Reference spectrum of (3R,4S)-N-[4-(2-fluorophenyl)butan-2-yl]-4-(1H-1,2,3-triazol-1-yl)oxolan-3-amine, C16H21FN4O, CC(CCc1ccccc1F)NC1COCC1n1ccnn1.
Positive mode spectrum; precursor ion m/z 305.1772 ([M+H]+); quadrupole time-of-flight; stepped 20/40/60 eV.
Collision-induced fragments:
m/z (Th),int
305.178,0.49
277.172,0.09
155.093,0.20
127.087,1.00
126.079,0.38
109.045,0.77
97.077,0.04
95.061,0.06
94.053,0.09
86.061,0.17
83.030,0.09
68.051,0.04
Collision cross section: 164.4
